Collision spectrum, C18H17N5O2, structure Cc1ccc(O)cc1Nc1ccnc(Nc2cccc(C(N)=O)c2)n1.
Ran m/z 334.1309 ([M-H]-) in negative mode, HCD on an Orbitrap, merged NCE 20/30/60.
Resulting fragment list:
41.9982   8 <CNO->, 65.0140   27, 120.0450   24 <C7H6NO->, 122.0607   74 <C7H8NO->, 146.0717   8, 160.0510   7, 229.0723   5, 334.1294   100 <C18H16N5O2->
